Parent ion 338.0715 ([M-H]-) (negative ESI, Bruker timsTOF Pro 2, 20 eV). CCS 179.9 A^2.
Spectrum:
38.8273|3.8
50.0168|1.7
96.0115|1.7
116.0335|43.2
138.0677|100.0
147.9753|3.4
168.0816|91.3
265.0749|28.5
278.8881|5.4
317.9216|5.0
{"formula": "C15H15ClFN3O3", "fragments": "138.0677 C6H8N3O-", "smiles": "c1[nH]ncc1OC1COCC1NC(=O)Cc1ccc(F)cc1Cl", "name": "2-(2-chloro-4-fluorophenyl)-N-[(3S,4S)-4-(1H-pyrazol-4-yloxy)oxolan-3-yl]acetamide"}
